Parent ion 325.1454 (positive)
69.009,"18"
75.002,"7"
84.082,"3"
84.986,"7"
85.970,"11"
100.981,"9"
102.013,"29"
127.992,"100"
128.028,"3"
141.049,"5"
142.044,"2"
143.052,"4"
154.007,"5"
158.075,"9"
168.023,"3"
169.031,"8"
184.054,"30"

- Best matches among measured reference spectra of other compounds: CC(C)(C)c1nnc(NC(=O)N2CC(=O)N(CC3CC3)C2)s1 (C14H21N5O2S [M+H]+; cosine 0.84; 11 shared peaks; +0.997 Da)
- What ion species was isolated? [M+H]+
- Anyone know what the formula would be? C13H20N6O2S
- What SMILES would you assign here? Cc1noc(C(C)(C)NC(=O)Nc2nnc(C(C)(C)C)s2)n1
- Which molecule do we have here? 1-(5-tert-butyl-1,3,4-thiadiazol-2-yl)-3-[2-(3-methyl-1,2,4-oxadiazol-5-yl)propan-2-yl]urea
- Which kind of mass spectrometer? Bruker timsTOF Pro 2
- CE: 60 eV
- Collision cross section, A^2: 180.1
